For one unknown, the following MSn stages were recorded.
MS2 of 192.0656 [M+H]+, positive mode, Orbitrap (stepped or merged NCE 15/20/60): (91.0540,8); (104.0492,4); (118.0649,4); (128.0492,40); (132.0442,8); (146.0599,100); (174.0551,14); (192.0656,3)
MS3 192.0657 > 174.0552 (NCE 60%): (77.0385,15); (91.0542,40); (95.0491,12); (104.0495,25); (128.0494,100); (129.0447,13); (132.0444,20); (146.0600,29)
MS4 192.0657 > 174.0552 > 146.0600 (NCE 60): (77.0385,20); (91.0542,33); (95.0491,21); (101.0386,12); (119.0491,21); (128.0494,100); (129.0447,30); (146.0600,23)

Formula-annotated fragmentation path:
C10H10NO3+ -(H2O)-> C10H8NO2+ -(CO)-> C9H8NO+
1. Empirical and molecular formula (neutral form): C10H9NO3
2. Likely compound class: Organoheterocyclic compounds > Indoles and derivatives
3. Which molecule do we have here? Oxindole-3-acetic acid
4. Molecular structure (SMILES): c1ccc2c(c1)C(CC(=O)O)C(=O)N2
